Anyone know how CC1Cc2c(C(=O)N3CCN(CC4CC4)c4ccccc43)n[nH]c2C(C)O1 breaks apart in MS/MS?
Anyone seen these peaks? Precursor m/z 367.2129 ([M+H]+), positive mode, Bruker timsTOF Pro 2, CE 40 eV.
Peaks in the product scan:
* 133.0767   9
* 134.0845   6
* 135.0559   41
* 145.0765   2
* 147.0923   14
* 179.0823   100
* 187.1228   3
* 188.1317   23
* 312.1563   3
CCS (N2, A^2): 186.4
